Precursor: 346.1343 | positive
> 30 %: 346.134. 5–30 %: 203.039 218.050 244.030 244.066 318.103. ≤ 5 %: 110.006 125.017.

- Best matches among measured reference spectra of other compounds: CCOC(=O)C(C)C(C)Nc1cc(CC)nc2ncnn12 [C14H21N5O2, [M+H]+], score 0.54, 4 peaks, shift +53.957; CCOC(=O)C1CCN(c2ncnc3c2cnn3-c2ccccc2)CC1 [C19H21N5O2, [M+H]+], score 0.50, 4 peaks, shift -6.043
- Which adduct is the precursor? [M+H]+
- Neutral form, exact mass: 345.1259
- Neutral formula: C16H19N5O2S
- Interpreted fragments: 318.103 C14H16N5O2S+, 244.066 C11H10N5S+, 203.039 C9H7N4S+
- Tentative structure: CCOC(=O)C(C)C(C)Nc1ccc2nnc(-c3ccsc3)n2n1
- MS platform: Bruker timsTOF Pro 2
- Collision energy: stepped 20/40/60 eV
